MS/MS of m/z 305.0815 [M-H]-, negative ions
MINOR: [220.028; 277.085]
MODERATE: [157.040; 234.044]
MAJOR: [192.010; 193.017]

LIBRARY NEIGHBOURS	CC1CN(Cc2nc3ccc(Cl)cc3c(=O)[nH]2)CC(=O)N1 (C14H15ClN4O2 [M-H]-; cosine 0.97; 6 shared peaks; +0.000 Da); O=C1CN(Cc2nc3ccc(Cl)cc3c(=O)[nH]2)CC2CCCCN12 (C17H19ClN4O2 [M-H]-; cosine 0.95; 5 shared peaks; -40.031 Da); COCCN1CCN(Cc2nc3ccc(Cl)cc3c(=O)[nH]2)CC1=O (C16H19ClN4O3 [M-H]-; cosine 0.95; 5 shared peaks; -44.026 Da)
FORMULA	C14H15ClN4O2
PRECURSOR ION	C14H14ClN4O2-
FRAGMENTS	234.044 C11H9ClN3O-, 193.017 C9H6ClN2O-, 157.040 C9H5N2O-
SMILES	c1cc(Cl)cc2c(=O)[nH]c(CN3CCN(C)C(=O)C3)nc12
NAME	6-chloro-2-[(4-methyl-3-oxopiperazin-1-yl)methyl]-3,4-dihydroquinazolin-4-one
INSTRUMENT	Bruker timsTOF Pro 2
COLLISION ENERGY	40 eV
CCS	172.6
